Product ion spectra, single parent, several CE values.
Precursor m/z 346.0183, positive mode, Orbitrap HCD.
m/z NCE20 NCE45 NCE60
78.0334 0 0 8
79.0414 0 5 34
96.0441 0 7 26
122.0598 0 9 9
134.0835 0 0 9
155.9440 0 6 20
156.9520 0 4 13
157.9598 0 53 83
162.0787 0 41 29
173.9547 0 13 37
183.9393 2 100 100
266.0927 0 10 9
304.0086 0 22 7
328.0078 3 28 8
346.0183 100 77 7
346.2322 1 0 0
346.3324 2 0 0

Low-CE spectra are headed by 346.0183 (C15H13BrN3O2+); high-CE spectra are headed by 183.9393 (C6H3BrNO+).
{"adduct": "[M+H]+", "fragments": "328.0078 C15H11BrN3O+, 304.0086 C13H11BrN3O+, 183.9393 C6H3BrNO+, 162.0787 C9H10N2O+, 157.9598 C5H5BrN+, 156.9520 C5H4BrN+, 155.9440 C5H3BrN+, 79.0414 C5H5N+", "formula": "C15H12BrN3O2", "smiles": "O=C1CCc2cc(NC(=O)c3cncc(Br)c3)ccc2N1", "name": "5-BROMO-N-(2-OXO-1,2,3,4-TETRAHYDROQUINOLIN-6-YL)PYRIDINE-3-CARBOXAMIDE"}
